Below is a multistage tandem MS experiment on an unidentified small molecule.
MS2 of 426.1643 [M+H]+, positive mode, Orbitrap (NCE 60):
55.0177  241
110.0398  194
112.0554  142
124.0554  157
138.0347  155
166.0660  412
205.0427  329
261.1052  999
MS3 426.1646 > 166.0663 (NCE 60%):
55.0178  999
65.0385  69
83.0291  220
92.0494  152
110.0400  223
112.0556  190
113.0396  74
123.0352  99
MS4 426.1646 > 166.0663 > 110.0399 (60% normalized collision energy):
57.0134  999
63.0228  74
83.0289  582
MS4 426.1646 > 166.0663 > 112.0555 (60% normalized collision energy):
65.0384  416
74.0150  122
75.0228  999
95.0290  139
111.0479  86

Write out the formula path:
C23H25FN3O2S+ -(C14H16N2OS)-> C9H9FNO+ -(C3H4O)-> C6H5FN+
C23H25FN3O2S+ -(C14H16N2OS)-> C9H9FNO+ -(C3H2O)-> C6H7FN+
Formula	C23H24FN3O2S
Smiles	CCc1c(C#N)c(SCCC(=O)Nc2ccc(F)cc2)nc2c1C(=O)CC(C)(C)C2
